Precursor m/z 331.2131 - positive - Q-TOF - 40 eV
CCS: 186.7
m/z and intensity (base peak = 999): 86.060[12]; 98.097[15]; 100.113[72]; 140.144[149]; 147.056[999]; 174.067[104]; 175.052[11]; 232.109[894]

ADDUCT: [M+H]+
NEUTRAL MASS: 330.2056
PRECURSOR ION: C18H27N4O2+
FRAGMENTS: 232.109 C12H14N3O2+, 174.067 C9H8N3O+, 147.056 C8H7N2O+, 140.144 C9H18N+, 100.113 C6H14N+
FORMULA: C18H26N4O2
RDBE: 8
GROUPS: amide, tertiary amine, benzene ring, piperidine, imidazole
SMILES: CC1CCN(CC(C)NC(=O)Cc2ccc3[nH]c(=O)[nH]c3c2)CC1
NAME: N-[1-(4-methylpiperidin-1-yl)propan-2-yl]-2-(2-oxo-2,3-dihydro-1H-1,3-benzodiazol-5-yl)acetamide
